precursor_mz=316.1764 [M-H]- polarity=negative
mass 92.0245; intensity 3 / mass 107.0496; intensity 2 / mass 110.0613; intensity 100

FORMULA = C16H23N5O2
FRAGMENTS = 110.0613 C6H8NO-
GROUPS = amide, tertiary amine, piperazine, imidazole
SMILES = CCN1CCN(C(=O)c2cc(C(C)C)on2)CC1c1ncc[nH]1
INSTRUMENT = Bruker timsTOF Pro 2
COLLISION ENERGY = 40 eV
CCS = 174.1
